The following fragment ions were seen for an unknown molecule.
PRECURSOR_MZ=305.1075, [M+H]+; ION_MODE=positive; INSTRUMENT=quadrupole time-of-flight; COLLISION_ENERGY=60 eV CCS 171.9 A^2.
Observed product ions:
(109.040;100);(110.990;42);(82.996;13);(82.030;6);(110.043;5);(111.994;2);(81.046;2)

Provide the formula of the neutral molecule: C14H16N4O2S. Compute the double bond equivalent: 9. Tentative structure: O=C(c1ccsc1)N1CCN(C(=O)c2cnn(C)c2)CC1.
